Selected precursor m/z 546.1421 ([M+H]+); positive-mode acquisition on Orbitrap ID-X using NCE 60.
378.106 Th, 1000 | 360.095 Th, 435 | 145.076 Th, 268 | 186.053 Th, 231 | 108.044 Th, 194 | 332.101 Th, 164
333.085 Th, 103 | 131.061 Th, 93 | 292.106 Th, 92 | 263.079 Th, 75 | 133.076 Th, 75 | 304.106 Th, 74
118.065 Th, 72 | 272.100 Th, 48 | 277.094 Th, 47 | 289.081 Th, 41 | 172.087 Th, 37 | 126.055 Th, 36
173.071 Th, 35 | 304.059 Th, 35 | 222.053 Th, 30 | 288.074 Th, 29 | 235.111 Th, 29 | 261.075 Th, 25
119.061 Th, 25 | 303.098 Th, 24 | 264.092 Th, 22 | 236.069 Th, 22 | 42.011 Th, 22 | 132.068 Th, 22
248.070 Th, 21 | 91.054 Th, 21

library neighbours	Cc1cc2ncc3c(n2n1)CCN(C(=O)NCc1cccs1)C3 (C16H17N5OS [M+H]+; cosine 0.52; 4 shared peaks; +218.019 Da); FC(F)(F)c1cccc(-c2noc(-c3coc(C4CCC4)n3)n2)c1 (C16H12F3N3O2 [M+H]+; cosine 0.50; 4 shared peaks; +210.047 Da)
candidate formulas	C20H34ClFN3O5PS2 (-0.3 ppm), C25H22F3N5O4S (+0.7 ppm), C17H26F6N3O8P (-2.5 ppm), C15H28F4N5O8PS (+2.9 ppm), C20H31ClF2N3O6PS (+3.8 ppm); 295 CHNOPSFCl formulas within 5 ppm
formula	C25H22F3N5O4S
fragments	360.095 C18H13F3N3O2+; 332.101 C17H13F3N3O+; 304.106 C16H13F3N3+; 292.106 C15H13F3N3+; 263.079 C14H10F3N2+
smiles	Cc1c(-c2ccnn2C)cc(C(=O)NCc2ccc(S(C)(=O)=O)cn2)c(=O)n1-c1cccc(C(F)(F)F)c1
